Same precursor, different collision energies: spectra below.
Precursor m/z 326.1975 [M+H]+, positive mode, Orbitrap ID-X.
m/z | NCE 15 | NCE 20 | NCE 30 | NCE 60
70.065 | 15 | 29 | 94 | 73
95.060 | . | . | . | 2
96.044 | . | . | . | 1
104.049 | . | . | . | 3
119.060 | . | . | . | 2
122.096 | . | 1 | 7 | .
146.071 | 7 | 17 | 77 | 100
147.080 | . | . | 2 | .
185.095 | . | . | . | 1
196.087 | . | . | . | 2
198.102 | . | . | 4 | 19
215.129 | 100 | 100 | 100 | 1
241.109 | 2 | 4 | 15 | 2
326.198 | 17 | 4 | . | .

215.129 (C12H15N4+) is most intense at low collision energy but is overtaken by 146.071 (C8H8N3+) at high collision energy.
Top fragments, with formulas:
241.109 C13H13N4O+, 215.129 C12H15N4+, 198.102 C12H12N3+, 146.071 C8H8N3+, 70.065 C4H8N+
What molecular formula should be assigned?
C18H23N5O
Resolved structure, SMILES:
O=C(NC1CCCC1)N1CCCC1c1nc(-c2ccccc2)n[nH]1
